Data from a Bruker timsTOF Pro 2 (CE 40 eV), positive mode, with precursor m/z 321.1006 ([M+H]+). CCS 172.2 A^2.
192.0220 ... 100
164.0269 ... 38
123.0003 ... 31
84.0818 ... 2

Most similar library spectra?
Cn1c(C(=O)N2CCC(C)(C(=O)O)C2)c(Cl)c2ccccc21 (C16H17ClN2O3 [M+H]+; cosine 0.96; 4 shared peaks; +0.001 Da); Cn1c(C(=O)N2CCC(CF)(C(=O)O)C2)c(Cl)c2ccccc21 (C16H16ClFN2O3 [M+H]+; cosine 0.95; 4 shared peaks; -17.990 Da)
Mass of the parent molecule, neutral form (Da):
320.0928
Possible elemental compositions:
C17H12F4N2 (-1.1 ppm), C13H20O7S (+1.1 ppm), C16H17ClN2O3 (+1.7 ppm), C11H22F2O4S2 (+1.8 ppm), C11H23ClFO5P (-7.0 ppm); 74 CHNOPSFCl formulas within 10 ppm
Q: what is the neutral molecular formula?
C16H17ClN2O3
What's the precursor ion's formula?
C16H18ClN2O3+
Which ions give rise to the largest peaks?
192.0220 C10H7ClNO+, 164.0269 C9H7ClN+
Structure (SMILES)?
c1ccc2c(Cl)c(C(=O)N3CCC(C(=O)O)CC3)n(C)c2c1
Chemical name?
1-(3-chloro-1-methyl-1H-indole-2-carbonyl)piperidine-4-carboxylic acid
